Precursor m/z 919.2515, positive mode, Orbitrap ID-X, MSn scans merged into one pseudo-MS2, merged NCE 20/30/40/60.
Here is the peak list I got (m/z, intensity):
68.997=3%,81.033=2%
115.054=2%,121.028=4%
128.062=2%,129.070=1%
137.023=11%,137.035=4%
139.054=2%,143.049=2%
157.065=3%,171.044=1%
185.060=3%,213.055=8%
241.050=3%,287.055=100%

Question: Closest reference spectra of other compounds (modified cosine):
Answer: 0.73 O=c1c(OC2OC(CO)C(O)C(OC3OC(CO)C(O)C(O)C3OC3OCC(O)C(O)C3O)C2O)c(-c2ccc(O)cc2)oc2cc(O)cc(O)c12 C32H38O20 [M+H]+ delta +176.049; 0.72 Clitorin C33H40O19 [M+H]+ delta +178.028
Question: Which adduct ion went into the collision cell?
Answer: [M]+
Question: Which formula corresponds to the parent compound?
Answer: C42H47O23+
Question: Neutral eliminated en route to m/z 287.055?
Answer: C27H36O17
Question: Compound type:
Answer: Phenylpropanoids and polyketides > Flavonoids > Flavonoid glycosides
Question: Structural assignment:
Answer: c1(OC2OC(COC3OC(COC(=O)C=Cc4ccc(O)c(OC)c4)C(O)C(O)C3O)C(O)C(O)C2OC2OCC(O)C(O)C2O)cc2c(O)cc(O)cc2[o+]c1-c1ccc(O)c(O)c1
Question: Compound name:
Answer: Cyanidin 3-xylosyl(feruloylglucosyl)galactoside
